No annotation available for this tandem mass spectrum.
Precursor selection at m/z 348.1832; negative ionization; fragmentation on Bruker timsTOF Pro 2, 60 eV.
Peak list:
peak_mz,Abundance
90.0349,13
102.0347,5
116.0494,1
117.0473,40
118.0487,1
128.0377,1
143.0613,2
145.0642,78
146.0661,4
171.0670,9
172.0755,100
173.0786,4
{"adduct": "[M-H]-", "formula": "C20H23N5O", "smiles": "Cc1nc(-c2cccc(NCc3ccccc3N3CCOCC3)c2)n[nH]1"}
